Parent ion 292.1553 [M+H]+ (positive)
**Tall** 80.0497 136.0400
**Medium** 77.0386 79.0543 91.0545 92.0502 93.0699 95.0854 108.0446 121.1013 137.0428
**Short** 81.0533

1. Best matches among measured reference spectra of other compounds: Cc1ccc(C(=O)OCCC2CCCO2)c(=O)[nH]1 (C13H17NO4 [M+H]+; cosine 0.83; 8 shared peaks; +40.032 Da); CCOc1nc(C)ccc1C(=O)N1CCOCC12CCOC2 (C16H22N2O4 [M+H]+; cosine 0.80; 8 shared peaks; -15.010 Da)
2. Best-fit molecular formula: C16H21NO4
3. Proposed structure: Oc1cc(NC(=O)CCC2CCCCC2)ccc1C(=O)O
4. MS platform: Bruker timsTOF Pro 2
5. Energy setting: 60 eV
